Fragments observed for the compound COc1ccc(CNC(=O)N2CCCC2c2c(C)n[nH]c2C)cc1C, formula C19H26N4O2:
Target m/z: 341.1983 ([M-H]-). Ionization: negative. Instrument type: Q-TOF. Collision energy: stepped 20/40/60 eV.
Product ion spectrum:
high, over 30%	164.1194 [C9H14N3-]
mid, 5 to 30%	147.0928 [C9H11N2-], 245.1301 [C14H17N2O2-], 341.1995 [C19H25N4O2-]
low, up to 5%	133.0765 [C8H9N2-], 134.0608 [C8H8NO-]
